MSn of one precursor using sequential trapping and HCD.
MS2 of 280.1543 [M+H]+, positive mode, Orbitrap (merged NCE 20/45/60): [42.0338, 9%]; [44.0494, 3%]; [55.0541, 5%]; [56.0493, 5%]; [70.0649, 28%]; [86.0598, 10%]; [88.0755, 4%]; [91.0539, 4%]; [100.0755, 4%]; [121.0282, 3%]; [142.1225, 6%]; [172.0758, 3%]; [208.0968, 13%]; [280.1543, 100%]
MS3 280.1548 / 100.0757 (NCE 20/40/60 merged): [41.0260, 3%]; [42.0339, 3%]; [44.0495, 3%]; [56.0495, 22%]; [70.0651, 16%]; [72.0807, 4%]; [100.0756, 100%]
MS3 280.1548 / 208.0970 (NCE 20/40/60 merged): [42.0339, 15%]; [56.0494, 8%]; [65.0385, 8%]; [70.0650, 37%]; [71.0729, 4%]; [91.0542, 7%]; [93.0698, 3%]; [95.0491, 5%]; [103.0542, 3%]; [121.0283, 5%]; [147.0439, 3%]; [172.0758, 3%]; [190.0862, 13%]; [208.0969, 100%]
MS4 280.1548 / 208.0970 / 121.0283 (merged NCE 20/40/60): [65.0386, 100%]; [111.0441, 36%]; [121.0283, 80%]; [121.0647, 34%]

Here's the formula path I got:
C15H22NO4+, minus C10H12O3 gives C5H10NO+
C15H22NO4+, minus C4H8O gives C11H14NO3+, minus C4H9NO gives C7H5O2+
- Formula: C15H21NO4
- SMILES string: CCC1COCCN1CCOc1cccc(C(=O)O)c1
